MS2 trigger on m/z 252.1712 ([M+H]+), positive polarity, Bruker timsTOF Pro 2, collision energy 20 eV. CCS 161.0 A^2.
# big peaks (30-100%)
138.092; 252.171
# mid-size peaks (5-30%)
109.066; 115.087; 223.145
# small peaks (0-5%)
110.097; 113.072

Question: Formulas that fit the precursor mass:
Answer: C13H21N3O2 (+2.2 ppm), C10H22FN3O3 (-2.4 ppm), C11H26NO3P (-4.4 ppm), C8H22ClN7 (+5.6 ppm); 5 CHNOPSFCl formulas within 10 ppm
Question: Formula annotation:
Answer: C13H21N3O2
Question: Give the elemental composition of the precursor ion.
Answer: C13H22N3O2+
Question: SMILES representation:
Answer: CC1C(=O)NCCN1C(=O)C1CC12CCNCC2
